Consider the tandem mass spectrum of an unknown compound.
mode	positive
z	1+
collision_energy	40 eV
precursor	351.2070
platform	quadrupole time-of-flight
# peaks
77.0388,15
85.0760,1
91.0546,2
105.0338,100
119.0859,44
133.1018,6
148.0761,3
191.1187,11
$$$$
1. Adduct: [M+H]+
2. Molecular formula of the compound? C22H26N2O2
3. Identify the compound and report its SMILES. Cc1ccc(CCC(=O)N2CCN(C(=O)c3ccccc3)CC2)c(C)c1
4. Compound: 1-(4-benzoylpiperazin-1-yl)-3-(2,4-dimethylphenyl)propan-1-one
